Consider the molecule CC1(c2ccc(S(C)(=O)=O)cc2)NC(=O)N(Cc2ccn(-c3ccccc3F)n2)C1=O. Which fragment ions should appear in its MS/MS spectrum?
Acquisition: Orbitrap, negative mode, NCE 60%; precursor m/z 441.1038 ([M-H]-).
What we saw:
[63.962, 5](O2S-) [78.985, 8](CH3O2S-) [118.029, 2] [139.993, 5] [155.017, 100](C7H7O2S-) [363.089, 6]
